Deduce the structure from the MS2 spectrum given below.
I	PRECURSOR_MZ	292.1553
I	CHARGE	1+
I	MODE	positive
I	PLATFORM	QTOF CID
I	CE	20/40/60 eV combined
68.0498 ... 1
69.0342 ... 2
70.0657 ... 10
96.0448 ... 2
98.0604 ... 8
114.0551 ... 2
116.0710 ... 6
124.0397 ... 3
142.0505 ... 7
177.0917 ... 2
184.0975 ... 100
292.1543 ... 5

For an [M+H]+ ion, the uncharged species has mass 292.1553 - 1.0073 = 291.1480 Da.
Only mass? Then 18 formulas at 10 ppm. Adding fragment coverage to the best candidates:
C16H21NO4 +3.3 ppm, 99%
C10H22N5O3P +6.9 ppm, 99%
C9H18FN7O3 +8.6 ppm, 99%
Rather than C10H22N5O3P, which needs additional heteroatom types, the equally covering C16H21NO4 is selected (+3.3 ppm, RDBE 7).
Key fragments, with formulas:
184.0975 C9H14NO3+, loss of C7H8O
142.0505 C6H8NO3+, loss of C10H14O
124.0397 C6H6NO2+, loss of C10H16O2
116.0710 C5H10NO2+, loss of C11H12O2
98.0604 C5H8NO+, loss of C11H14O3
70.0657 C4H8N+, loss of C12H14O4; pyrrolinium (proline/pyrrolidine immonium)
Explained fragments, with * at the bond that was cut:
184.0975 *CCCC(=O)N1CCC(C(=O)O)C1
142.0505 *C(=O)N1CCC(C(=O)O)C1
124.0397 *C(=O)C1CCN(C(*)=O)C1
116.0710 *N1CCC(C(=O)O)C1
The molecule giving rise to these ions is Cc1ccccc1OCCCC(=O)N1CCC(C(=O)O)C1 (C16H21NO4).
